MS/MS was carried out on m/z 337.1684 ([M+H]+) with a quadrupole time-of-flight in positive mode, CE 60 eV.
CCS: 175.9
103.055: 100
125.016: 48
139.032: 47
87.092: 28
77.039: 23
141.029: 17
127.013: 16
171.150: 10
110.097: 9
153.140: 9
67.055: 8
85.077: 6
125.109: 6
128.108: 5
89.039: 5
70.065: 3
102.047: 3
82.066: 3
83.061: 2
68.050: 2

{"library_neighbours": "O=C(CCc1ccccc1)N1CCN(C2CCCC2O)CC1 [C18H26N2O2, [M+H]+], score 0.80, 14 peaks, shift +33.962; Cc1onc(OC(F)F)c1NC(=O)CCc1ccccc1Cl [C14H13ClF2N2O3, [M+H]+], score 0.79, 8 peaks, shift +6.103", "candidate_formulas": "C11H24F4N4OS (+1.3 ppm), C18H25ClN2O2 (+2.0 ppm), C17H30Cl2O2 (-3.5 ppm), C9H24N10S2 (-4.6 ppm), C11H24N6O4S (+9.4 ppm); 44 CHNOPSFCl formulas within 10 ppm", "formula": "C18H25ClN2O2", "smiles": "C1(O)CCCC1N1CCN(C(=O)CCc2ccccc2Cl)CC1", "name": "3-(2-chlorophenyl)-1-[4-(2-hydroxycyclopentyl)piperazin-1-yl]propan-1-one"}
